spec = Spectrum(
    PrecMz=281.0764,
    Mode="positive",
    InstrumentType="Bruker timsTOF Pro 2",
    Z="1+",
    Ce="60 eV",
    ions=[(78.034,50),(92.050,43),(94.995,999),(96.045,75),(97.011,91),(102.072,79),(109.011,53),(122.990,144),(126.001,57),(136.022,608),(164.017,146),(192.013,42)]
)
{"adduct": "[M+H]+", "formula": "C13H13FN2O2S", "smiles": "Cc1nc(-c2cc(C(=O)N3CCC(F)C3)co2)cs1", "name": "4-{4-[(3S)-3-fluoropyrrolidine-1-carbonyl]furan-2-yl}-2-methyl-1,3-thiazole"}
